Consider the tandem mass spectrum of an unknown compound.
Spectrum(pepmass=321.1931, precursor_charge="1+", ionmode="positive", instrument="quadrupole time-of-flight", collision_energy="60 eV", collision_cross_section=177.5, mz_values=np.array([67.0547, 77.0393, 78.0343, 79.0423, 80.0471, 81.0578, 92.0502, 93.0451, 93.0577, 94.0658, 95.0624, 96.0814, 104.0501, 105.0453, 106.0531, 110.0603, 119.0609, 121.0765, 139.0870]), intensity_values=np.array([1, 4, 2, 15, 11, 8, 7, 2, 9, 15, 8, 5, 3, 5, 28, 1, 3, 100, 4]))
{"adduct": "[M+H]+", "formula": "C16H24N4O3", "smiles": "CNC(=O)CC1(O)CCCN(C(=O)c2cc(N(C)C)ccn2)C1"}
